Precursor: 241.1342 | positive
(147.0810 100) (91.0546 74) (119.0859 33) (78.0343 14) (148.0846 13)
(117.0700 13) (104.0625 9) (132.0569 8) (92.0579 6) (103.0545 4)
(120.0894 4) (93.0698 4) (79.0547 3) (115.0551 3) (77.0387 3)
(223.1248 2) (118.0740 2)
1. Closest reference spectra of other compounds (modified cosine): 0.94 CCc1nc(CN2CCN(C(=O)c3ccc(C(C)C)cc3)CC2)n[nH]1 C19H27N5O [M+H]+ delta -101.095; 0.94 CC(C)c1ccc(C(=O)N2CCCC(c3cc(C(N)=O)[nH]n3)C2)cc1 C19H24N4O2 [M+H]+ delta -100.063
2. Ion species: [M+H]+
3. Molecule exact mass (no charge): 240.1263
4. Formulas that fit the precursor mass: C15H16N2O (+2.8 ppm), C13H21O2P (-4.1 ppm), C14H21ClO (-4.9 ppm), C10H22FO3P (-8.9 ppm), C8H13FN8 (+9.2 ppm); 11 CHNOPSFCl formulas within 10 ppm
5. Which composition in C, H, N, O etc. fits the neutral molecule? C15H16N2O
6. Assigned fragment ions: 147.0810 C10H11O+, 119.0859 C9H11+, 117.0700 C9H9+, 91.0546 C7H7+, 78.0343 C5H4N+
7. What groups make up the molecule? amide; benzene ring; pyridine
8. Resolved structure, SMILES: c1(C(C)C)ccc(C(=O)Nc2ccccn2)cc1
9. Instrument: Bruker timsTOF Pro 2
10. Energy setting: 40 eV
11. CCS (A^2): 159.2
